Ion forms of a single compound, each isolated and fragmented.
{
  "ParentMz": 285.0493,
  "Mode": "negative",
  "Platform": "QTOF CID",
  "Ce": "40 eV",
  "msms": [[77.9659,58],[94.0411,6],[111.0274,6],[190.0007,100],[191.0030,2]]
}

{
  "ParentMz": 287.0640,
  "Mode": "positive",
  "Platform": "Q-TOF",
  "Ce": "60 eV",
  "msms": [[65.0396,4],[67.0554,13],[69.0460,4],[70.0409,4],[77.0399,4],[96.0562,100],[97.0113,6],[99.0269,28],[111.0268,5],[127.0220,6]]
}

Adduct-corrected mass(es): 286.0566 from 285.0493 as [M-H]-, 286.0567 from 287.0640 as [M+H]+.
- Which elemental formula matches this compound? C10H14N4O2S2
- Peak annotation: from the [M-H]- precursor, 190.0007 C6H8NO2S2-; 111.0274 C6H7S-; 94.0411 C4H4N3-; 77.9659 NO2S-
- SMILES: Cc1cc(S(=O)(=O)NC(C)c2nc[nH]n2)sc1C
